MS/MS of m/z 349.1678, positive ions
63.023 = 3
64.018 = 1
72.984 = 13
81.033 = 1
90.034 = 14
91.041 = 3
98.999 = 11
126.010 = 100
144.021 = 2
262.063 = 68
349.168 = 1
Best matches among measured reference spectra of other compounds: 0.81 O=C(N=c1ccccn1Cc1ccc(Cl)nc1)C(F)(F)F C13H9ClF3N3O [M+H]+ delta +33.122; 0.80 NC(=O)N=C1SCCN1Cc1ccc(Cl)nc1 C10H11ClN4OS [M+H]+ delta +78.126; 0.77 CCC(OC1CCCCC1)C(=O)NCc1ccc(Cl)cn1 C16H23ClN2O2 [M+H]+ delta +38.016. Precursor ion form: [M+H]+. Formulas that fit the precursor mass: C19H25ClN2O2 (+0.2 ppm), C11H27Cl2FN6O (-0.6 ppm), C9H25FN6O5S (+4.0 ppm); 28 CHNOPSFCl formulas within 5 ppm. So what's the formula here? C19H25ClN2O2. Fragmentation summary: 262.063 C14H13ClNO2+; 126.010 C6H5ClN+; 90.034 C6H4N+; 63.023 C5H3+. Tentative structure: CCCCCNCc1ccc(OCc2ccc(Cl)nc2)c(OC)c1. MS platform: Orbitrap ID-X, MSn scans merged into one pseudo-MS2. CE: stepped or merged NCE 15/20/40/60.
